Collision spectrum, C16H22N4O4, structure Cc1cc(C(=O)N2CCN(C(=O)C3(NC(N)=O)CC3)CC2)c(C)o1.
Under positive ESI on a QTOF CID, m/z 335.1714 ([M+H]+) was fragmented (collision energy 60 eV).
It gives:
81.0346	11.7
95.0501	4.2
99.0562	11.4
123.0448	100.0
